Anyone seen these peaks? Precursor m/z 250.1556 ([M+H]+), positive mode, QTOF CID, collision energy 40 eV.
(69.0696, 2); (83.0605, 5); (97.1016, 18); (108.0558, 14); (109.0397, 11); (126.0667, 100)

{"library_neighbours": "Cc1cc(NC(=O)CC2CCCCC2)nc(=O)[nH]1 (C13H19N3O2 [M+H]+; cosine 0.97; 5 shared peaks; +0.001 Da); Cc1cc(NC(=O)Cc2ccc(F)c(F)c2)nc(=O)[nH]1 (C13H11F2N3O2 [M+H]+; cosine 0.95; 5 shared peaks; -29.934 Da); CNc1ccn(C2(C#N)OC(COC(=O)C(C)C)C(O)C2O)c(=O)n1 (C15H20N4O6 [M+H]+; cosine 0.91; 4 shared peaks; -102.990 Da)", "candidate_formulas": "C10H20FN3O3 (-2.2 ppm), C13H19N3O2 (+2.4 ppm), C12H24ClNO2 (-4.9 ppm), C8H20ClN7 (+5.8 ppm); 5 CHNOPSFCl formulas within 10 ppm", "formula": "C13H19N3O2", "smiles": "Cc1cc(NC(=O)C2CCCCCC2)nc(=O)[nH]1"}
